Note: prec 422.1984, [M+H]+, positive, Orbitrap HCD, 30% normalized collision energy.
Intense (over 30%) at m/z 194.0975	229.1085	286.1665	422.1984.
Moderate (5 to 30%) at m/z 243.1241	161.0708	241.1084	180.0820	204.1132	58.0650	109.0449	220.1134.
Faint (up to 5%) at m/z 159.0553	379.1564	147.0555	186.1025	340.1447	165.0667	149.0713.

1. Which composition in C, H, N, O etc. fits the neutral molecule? C23H24FN5O2
2. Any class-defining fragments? 109.0449 = fluorobenzyl
3. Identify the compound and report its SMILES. O=C(Cc1ccc(F)cc1)N1CCCN(c2ncccc2-c2nc(C3CC3)no2)CC1
4. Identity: 1-{4-[3-(3-CYCLOPROPYL-1,2,4-OXADIAZOL-5-YL)PYRIDIN-2-YL]-1,4-DIAZEPAN-1-YL}-2-(4-FLUOROPHENYL)ETHAN-1-ONE
